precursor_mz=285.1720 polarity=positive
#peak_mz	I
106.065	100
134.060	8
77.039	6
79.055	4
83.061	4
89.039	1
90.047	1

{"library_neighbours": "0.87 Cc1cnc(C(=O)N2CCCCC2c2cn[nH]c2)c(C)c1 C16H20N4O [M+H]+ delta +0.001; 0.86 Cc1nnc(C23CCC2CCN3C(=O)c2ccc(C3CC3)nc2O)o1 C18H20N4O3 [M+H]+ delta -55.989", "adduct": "[M+H]+", "candidate_formulas": "C16H20N4O (+3.6 ppm), C16H28S2 (+5.2 ppm), C12H26ClFN2O2 (-6.9 ppm); 16 CHNOPSFCl formulas within 10 ppm", "formula": "C16H20N4O", "fragments": "134.060 C8H8NO+; 106.065 C7H8N+; 83.061 C4H7N2+; 79.055 C6H7+; 77.039 C6H5+", "diagnostic_ions": "77.039 = phenyl", "rdbe": "9", "groups": "amide; tertiary amine; benzene ring; pyrrolidine; imidazole", "smiles": "Cn1ccnc1C1CCCN1Cc1ccc(C(N)=O)cc1", "instrument": "Bruker timsTOF Pro 2", "collision_energy": "60 eV", "ccs": "162.0"}
